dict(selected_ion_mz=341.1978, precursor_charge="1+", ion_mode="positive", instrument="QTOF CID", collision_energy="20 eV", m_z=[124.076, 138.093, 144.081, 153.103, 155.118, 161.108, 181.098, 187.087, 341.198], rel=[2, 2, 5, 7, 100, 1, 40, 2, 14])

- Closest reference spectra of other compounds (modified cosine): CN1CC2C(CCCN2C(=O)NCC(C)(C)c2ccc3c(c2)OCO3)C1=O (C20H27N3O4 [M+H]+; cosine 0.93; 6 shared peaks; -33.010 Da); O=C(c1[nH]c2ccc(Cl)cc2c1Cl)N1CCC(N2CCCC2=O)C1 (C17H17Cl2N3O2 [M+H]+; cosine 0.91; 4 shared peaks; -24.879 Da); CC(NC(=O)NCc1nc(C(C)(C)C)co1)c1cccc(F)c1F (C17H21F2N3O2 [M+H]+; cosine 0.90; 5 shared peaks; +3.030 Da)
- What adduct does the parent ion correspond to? [M+H]+
- Formula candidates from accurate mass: C19H24N4O2 (+1.8 ppm), C15H29FO7 (+2.3 ppm), C18H29ClN2O2 (-3.6 ppm), C16H25F5N2 (-9.6 ppm); 37 CHNOPSFCl formulas within 10 ppm
- Formula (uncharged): C19H24N4O2
- Assign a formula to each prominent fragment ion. 181.098 C9H13N2O2+, 155.118 C8H15N2O+, 153.103 C8H13N2O+, 144.081 C10H10N+
- Write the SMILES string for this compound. CN1CC2C(CCCN2C(=O)NCCc2cccc3[nH]ccc23)C1=O
